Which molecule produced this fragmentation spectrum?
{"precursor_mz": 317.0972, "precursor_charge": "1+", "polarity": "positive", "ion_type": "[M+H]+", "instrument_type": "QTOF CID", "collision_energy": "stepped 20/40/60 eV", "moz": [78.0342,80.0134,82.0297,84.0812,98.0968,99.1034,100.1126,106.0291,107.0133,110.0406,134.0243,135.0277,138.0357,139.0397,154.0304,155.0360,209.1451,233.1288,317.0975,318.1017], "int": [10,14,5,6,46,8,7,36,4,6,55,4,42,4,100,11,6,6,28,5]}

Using [M+H]+, the arithmetic 317.0972 - 1.0073 gives 316.0899 Da for M.
Q: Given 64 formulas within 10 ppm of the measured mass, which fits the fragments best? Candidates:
C12H15F2N4O2P -0.5 ppm, 88%
C13H15ClF2N4O -1.0 ppm, 87%
C11H11F3N6O2 +1.2 ppm, 85%
C13H17FN2O4S +2.0 ppm, 91%
C9H16F3N4O3P -4.1 ppm, 53%
Selected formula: C13H17FN2O4S (error +2.0 ppm, RDBE 6).
Fragment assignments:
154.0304 C7H5FNO2+, loss of C6H13NO2S
138.0357 C7H5FNO+, loss of C6H13NO3S
110.0406 C6H5FN+, loss of C7H13NO4S
106.0291 C6H4NO+, loss of C7H14FNO3S
100.1126 C6H14N+, loss of C7H4FNO4S
98.0968 C6H12N+, loss of C7H6FNO4S
84.0812 C5H10N+, loss of C8H8FNO4S; tetrahydropyridinium (piperidine type)
Give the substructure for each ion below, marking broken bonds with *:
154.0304 *Nc1ccc(F)c(C(=O)O)c1
138.0357 *Nc1ccc(F)c(C(*)=O)c1
110.0406 *Nc1ccc(F)c(*)c1
100.1126 *N1CCC(C)CC1
Solution: 2-fluoro-5-{[(4-methylpiperidin-1-yl)sulfonyl]amino}benzoic acid (C13H17FN2O4S), SMILES CC1CCN(S(=O)(=O)Nc2ccc(F)c(C(=O)O)c2)CC1.
